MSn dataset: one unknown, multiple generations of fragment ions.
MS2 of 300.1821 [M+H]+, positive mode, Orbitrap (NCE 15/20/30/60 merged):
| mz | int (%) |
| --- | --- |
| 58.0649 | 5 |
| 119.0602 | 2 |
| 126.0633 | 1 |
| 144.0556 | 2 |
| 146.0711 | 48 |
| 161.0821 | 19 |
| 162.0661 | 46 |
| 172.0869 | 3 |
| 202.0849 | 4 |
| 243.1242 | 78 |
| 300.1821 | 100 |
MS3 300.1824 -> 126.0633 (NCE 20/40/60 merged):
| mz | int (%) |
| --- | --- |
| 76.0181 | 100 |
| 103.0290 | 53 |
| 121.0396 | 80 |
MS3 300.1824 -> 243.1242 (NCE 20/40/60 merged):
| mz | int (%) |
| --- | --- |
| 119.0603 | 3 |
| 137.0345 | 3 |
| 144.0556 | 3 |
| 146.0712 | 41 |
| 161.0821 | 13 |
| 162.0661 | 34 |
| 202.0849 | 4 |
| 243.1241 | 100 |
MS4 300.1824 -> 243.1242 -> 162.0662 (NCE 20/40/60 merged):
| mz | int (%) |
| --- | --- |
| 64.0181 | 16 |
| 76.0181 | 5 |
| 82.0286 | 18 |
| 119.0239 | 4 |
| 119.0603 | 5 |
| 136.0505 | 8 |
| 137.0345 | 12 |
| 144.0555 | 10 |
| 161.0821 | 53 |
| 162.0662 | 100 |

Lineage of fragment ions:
C16H22N5O+ -(C3H7N)-> C13H15N4O+ -(C5H7N)-> C8H8N3O+
Give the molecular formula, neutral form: C16H21N5O
Assigned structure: CN1CCN(c2ccc(-c3noc(CC4CC4)n3)cn2)CC1
